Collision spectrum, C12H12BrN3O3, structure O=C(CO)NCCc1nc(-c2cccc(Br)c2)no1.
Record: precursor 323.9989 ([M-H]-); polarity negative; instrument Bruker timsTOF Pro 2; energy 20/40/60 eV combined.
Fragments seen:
m/z (Th),height,assignment
74.025,7,C2H4NO2-
78.919,5,Br-
86.024,3,C3H4NO2-
236.967,100,C9H6BrN2O-
CCS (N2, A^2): 183.9
